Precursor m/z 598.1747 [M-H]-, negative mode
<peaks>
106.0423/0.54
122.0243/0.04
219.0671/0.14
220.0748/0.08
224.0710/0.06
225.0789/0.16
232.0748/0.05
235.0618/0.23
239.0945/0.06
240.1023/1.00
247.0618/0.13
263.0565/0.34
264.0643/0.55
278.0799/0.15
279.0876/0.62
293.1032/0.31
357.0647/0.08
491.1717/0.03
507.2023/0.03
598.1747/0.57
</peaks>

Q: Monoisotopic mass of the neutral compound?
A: 599.1839
Q: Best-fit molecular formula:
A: C31H29N5O6S
Q: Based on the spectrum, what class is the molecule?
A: Benzenoids > Benzene and substituted derivatives > Anilides
Q: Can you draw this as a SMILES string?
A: COc1cc(Nc2nc3ccccc3nc2NS(=O)(=O)c2ccc(NC(=O)c3ccc(C)c(OC)c3)cc2)cc(OC)c1
Q: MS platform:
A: Orbitrap ID-X, MSn scans merged into one pseudo-MS2
Q: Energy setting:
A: merged NCE 20/40/45/60
